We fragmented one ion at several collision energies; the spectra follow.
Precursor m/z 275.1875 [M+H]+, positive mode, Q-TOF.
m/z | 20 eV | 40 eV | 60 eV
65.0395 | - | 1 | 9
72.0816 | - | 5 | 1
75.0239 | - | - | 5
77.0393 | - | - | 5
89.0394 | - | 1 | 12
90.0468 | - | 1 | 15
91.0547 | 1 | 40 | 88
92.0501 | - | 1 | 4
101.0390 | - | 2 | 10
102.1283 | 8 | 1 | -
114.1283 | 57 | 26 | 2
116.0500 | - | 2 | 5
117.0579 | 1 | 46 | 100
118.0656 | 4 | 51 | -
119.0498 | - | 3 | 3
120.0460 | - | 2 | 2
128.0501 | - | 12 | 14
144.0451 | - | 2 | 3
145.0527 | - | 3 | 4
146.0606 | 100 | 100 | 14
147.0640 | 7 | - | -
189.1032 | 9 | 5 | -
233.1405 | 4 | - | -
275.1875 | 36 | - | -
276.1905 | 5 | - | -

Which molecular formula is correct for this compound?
C15H22N4O
Inferred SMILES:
CC(C)N(Cc1cn(-c2ccc(O)cc2)nn1)C(C)C
